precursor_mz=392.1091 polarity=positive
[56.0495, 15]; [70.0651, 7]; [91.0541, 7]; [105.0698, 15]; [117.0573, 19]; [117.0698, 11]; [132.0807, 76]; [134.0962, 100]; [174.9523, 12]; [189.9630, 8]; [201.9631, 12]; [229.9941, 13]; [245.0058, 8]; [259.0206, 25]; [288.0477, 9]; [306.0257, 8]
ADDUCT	[M+H]+
NEUTRAL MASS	391.1024
CANDIDATE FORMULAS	C17H23ClFNO4S (-0.5 ppm), C18H21N3O3S2 (-1.6 ppm), C12H20F3N3O6S (-1.7 ppm), C10H20ClF6N5S (-3.6 ppm); 71 CHNOPSFCl formulas within 5 ppm
FORMULA	C18H21N3O3S2
PRECURSOR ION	C18H22N3O3S2+
FRAGMENTS	259.0206 C9H11N2O3S2+; 134.0962 C9H12N+; 132.0807 C9H10N+
SMILES	O=C(NCC1CNC1)c1sccc1S(=O)(=O)N1CCc2ccccc2C1
INSTRUMENT	Orbitrap ID-X, MSn scans merged into one pseudo-MS2
COLLISION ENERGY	NCE 20/30/40/60 merged
